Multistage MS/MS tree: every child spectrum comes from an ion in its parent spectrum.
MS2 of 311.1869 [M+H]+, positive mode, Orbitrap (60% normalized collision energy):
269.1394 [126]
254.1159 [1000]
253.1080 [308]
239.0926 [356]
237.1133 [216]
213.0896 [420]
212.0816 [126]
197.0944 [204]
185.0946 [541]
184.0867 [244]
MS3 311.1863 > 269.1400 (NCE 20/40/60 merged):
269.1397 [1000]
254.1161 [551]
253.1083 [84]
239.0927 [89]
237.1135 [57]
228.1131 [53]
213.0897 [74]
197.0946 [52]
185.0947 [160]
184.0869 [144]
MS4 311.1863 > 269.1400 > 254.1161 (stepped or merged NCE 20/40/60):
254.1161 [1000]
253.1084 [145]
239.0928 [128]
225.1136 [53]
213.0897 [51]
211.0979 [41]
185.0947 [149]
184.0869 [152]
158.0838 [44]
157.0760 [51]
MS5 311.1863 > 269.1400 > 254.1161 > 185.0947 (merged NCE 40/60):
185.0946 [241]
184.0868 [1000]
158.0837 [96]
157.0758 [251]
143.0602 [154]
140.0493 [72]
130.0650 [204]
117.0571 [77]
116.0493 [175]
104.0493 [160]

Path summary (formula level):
C18H23N4O+ -(C3H6)-> C15H17N4O+ -(CH3)-> C14H14N4O+ -(C3H3NO)-> C11H11N3+
formula	C18H22N4O
smiles	COc1ccccc1-c1c(C)nn2c(NC(C)C)cc(C)nc12
